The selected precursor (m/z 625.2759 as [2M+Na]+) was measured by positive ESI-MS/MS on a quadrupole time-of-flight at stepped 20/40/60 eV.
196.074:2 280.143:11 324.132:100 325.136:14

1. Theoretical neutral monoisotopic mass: 301.1426
2. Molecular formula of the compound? C16H19N3O3
3. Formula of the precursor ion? C32H38N6NaO6+
4. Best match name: 3-(2-oxo-5-propyl-2,3-dihydro-1,3,4-oxadiazol-3-yl)-1-phenylpiperidin-2-one
5. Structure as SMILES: CCCc1nn(C2CCCN(c3ccccc3)C2=O)c(=O)o1
